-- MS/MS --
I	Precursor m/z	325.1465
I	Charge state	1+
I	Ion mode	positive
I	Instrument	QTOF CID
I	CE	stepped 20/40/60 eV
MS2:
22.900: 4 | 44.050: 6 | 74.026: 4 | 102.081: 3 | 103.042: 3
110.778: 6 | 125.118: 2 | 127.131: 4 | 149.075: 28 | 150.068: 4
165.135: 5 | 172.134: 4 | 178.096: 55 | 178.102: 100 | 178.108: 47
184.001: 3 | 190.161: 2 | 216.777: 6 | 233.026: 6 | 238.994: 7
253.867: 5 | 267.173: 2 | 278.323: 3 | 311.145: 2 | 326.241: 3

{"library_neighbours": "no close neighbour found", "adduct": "[M+H]+", "neutral_mass": "324.1386", "candidate_formulas": "C18H17FN4O (+1.8 ppm), C14H22F2O6 (+2.4 ppm), C17H22ClFN2O (-3.8 ppm), C18H20N4S (-5.1 ppm), C13H24O9 (-8.7 ppm); 45 CHNOPSFCl formulas within 10 ppm", "formula": "C18H17FN4O", "fragments": "178.102 C11H13FN+; 149.075 C10H10F+; 44.050 C2H6N+", "smiles": "Fc1ccc(C2CCCN2Cc2nc(-c3ccccn3)no2)cc1", "name": "2-(5-{[2-(4-fluorophenyl)pyrrolidin-1-yl]methyl}-1,2,4-oxadiazol-3-yl)pyridine"}
